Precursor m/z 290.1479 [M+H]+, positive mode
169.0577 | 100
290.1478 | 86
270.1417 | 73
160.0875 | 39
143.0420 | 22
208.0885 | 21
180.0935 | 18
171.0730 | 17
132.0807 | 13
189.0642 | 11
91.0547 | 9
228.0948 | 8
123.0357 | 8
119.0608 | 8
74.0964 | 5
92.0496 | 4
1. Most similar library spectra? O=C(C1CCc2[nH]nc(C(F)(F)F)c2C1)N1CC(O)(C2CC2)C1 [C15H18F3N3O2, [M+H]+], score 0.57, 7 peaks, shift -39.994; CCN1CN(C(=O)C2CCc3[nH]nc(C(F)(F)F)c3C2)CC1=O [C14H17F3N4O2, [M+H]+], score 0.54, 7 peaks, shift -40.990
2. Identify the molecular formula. C13H18F3N3O
3. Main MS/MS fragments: 270.1417 C13H18F2N3O+, 208.0885 C10H11FN3O+, 171.0730 C8H9F2N2+, 169.0577 C8H7F2N2+, 143.0420 C6H5F2N2+
4. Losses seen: FH (hydrogen fluoride) to 270.1417
5. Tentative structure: [nH]1nc(C(F)(F)F)c2c1CCC(C(=O)N(C)C(C)C)C2
6. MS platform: Bruker timsTOF Pro 2
7. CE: 20/40/60 eV combined
8. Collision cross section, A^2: 161.8
